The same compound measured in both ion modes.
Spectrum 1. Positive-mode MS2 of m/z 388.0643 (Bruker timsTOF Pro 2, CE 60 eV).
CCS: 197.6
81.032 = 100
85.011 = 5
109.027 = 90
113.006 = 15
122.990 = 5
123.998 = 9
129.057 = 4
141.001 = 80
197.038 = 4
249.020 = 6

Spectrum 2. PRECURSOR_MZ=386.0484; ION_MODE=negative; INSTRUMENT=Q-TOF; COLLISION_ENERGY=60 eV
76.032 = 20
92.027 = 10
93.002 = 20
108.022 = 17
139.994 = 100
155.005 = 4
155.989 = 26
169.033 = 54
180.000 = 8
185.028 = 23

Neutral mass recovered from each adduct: 387.0570 from 388.0643 as [M+H]+, 387.0557 from 386.0484 as [M-H]-.
Q: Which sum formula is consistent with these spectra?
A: C14H17N3O6S2
Q: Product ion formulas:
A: from the [M+H]+ precursor, 141.001 C6H5O2S+; 122.990 C6H3OS+; 113.006 C5H5OS+
Q: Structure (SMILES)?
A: O=S(=O)(CC)c1ccc(S(=O)(=O)Nc2cc(C(=O)OCC)n[nH]2)cc1
